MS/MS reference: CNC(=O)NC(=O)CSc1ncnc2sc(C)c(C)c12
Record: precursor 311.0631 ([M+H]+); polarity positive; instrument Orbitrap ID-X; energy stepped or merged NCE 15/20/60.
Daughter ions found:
> 30 %: 163.0320 [C8H7N2S+], 209.0199 [C9H9N2S2+], 237.0152 [C10H9N2OS2+]. 5–30 %: 280.0212 [C11H10N3O2S2+]. ≤ 5 %: 168.9884.
